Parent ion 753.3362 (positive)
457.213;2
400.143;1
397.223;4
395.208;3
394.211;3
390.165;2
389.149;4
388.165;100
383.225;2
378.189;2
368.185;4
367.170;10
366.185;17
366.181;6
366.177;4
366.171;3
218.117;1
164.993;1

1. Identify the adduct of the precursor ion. [2M+Na]+
2. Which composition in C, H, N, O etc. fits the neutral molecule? C21H23N3O3
3. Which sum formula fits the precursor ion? C42H46N6NaO6+
4. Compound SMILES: Cc1ccccc1CN(C)C(=O)CCC(=O)N1CC(=O)Nc2ccccc21
5. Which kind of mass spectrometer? Bruker timsTOF Pro 2
6. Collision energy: 20 eV
7. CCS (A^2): 268.0
